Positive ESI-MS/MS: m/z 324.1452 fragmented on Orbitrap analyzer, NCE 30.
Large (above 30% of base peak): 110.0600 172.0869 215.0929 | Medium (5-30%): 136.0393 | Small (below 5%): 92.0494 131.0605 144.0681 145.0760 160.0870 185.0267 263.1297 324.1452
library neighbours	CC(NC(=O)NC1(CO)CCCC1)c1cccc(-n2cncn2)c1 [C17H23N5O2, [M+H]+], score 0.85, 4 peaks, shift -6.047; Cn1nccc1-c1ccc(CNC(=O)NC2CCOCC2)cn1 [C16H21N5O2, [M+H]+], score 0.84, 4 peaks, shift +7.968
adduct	[M+H]+
candidate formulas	C9H18F5N5O2 (-0.4 ppm), C17H17N5O2 (-0.9 ppm), C12H18ClN9 (+1.7 ppm); 17 CHNOPSFCl formulas within 5 ppm
formula	C17H17N5O2
precursor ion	C17H18N5O2+
groups	carbamate; pyridine; pyrazole
smiles	Cn1cc(-c2ncccc2CNC(=O)OCc2ccccn2)cn1
